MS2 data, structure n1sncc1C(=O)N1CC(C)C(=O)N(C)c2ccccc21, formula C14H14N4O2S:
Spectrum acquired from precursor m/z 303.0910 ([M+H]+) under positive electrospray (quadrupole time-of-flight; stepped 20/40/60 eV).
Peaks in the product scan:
m/z 247.066; i 1000; id C11H11N4OS+
m/z 217.058; i 874
m/z 133.077; i 653; id C8H9N2+
m/z 303.092; i 648; id C14H15N4O2S+
m/z 158.073; i 247
m/z 173.108; i 107; id C11H13N2+
m/z 112.981; i 93; id C3HN2OS+
m/z 190.044; i 91; id C9H8N3S+
m/z 218.057; i 89
m/z 161.072; i 73; id C9H9N2O+
m/z 285.081; i 62; id C14H13N4OS+
m/z 92.050; i 43; id C6H6N+
CCS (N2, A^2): 163.8
